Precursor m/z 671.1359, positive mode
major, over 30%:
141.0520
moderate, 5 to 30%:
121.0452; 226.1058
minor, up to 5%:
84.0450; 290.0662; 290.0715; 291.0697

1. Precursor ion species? [2M+H]+
2. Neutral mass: 335.0639
3. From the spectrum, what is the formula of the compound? C13H15F2NO5S
4. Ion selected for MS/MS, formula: C26H31F4N2O10S2+
5. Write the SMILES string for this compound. O=C(O)C1CN(S(=O)(=O)CCc2c(F)cccc2F)CCO1
6. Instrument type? Bruker timsTOF Pro 2
7. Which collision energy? 60 eV
8. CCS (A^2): 228.8
